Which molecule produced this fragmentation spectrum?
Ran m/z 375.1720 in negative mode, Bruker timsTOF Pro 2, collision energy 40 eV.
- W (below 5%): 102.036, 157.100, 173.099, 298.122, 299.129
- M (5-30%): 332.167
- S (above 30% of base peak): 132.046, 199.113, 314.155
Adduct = [M-H]-
Formula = C23H24N2O3
Groups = amide, benzene ring, furan
Smiles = CC(C)(C)c1ccc(-c2ccc(C(=O)Nc3ccccc3CC(N)=O)o2)cc1
